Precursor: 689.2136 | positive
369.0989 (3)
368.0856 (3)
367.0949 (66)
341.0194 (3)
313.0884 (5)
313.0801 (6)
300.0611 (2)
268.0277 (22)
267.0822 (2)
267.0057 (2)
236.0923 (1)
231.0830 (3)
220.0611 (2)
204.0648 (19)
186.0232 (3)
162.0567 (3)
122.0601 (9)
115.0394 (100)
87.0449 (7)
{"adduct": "[2M+H]+", "neutral_mass": "344.1042", "formula": "C14H20N2O6S", "smiles": "CN(C)S(=O)(=O)c1ccc(OC)c(NC(=O)CCC(=O)OC)c1", "instrument": "Bruker timsTOF Pro 2", "collision_energy": "60 eV", "ccs": "236.6"}
